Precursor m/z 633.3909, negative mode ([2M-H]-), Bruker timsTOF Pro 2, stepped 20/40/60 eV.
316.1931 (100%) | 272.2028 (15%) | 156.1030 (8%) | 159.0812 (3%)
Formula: C19H27NO3
Smiles: O=C(CCc1ccc(C)cc1C)N1CCCC(CC(=O)O)CC1
Name: 2-{1-[3-(2,4-dimethylphenyl)propanoyl]azepan-4-yl}acetic acid
